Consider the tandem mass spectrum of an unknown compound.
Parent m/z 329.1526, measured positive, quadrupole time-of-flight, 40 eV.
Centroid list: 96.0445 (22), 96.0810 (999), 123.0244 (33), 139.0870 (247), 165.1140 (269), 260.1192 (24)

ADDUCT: [M+H]+
FORMULA: C16H17FN6O
SMILES: c1cc(-c2nnc(CN3CCCC3Cn3cncn3)o2)ccc1F
NAME: 2-(4-fluorophenyl)-5-({2-[(1H-1,2,4-triazol-1-yl)methyl]pyrrolidin-1-yl}methyl)-1,3,4-oxadiazole
